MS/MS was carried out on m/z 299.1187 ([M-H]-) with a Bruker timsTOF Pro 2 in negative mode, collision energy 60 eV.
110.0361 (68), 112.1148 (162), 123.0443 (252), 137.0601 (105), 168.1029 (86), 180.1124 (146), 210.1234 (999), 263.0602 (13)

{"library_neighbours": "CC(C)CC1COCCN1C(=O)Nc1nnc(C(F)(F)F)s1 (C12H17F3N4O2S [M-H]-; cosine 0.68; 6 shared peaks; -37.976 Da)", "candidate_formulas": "C10H14F2N8O (+0.4 ppm), C12H20N4O3S (+1.2 ppm), C9H21FN4O4S (-2.6 ppm), C18H21O2P (-6.5 ppm); 36 CHNOPSFCl formulas within 10 ppm", "formula": "C12H20N4O3S", "smiles": "CC(C)CC1COCCN1C(=O)Nc1nnc(OC)s1"}
